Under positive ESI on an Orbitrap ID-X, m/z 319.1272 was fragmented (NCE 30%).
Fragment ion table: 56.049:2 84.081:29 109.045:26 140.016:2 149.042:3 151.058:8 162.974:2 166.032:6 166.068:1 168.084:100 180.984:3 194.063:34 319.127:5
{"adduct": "[M+H]+", "precursor_ion": "C17H20FN2OS+", "fragments": "194.063 C10H12NOS+; 168.084 C9H14NS+; 151.058 C9H11S+; 109.045 C7H6F+; 84.081 C5H10N+", "formula": "C17H19FN2OS", "rdbe": "9", "smiles": "O=C(NCc1ccc(F)cc1)N1CCC(c2cccs2)CC1"}
